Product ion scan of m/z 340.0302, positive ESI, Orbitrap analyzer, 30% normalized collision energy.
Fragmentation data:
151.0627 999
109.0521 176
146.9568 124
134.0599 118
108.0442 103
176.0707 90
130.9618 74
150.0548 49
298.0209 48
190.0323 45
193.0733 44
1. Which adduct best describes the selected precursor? [M+H]+
2. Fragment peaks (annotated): 176.0707 C10H10NO2+, 151.0627 C8H9NO2+, 146.9568 C4H3O2S2+, 134.0599 C8H8NO+, 130.9618 C4H3OS2+
3. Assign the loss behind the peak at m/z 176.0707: C4H4O3S2
4. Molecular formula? C14H13NO5S2
5. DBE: 9
6. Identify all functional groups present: ester, amide, sulfonamide, benzene ring, thiophene
7. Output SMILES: c1(OC(C)=O)ccc(N(C(C)=O)S(=O)(=O)c2cccs2)cc1
